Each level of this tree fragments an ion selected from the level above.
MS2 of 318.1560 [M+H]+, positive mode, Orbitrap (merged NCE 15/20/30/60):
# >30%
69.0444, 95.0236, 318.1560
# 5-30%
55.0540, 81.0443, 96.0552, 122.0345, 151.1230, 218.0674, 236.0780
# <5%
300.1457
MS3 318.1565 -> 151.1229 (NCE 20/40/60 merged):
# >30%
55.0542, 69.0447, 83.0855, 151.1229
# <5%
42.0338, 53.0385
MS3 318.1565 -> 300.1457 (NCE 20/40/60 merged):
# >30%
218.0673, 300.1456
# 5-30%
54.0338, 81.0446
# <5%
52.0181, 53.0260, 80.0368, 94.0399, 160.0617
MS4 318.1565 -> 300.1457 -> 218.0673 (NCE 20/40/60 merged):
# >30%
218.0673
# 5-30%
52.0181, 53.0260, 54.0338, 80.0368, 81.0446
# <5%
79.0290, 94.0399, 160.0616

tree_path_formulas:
C15H20N5O3+ -(C6H5N3O3)-> C9H15N2+
C15H20N5O3+ -(H2O)-> C15H18N5O2+ -(C6H10)-> C9H8N5O2+
{"formula": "C15H19N5O3", "smiles": "O=C(O)Cn1ccc(NC(=O)c2cnn(C3CCCCC3)c2)n1", "name": "2-[3-(1-cyclohexyl-1H-pyrazole-4-amido)-1H-pyrazol-1-yl]acetic acid"}
